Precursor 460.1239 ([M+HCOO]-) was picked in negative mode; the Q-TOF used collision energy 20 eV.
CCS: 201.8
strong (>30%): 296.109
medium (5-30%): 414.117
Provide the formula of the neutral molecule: C22H22FNO4S. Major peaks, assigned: 414.117 C22H21FNO4S-; 296.109 C18H15FNO2-. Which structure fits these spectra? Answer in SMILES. Cc1ccc2c(CC(=O)N(Cc3ccc(F)cc3)C3CCS(=O)(=O)C3)coc2c1.
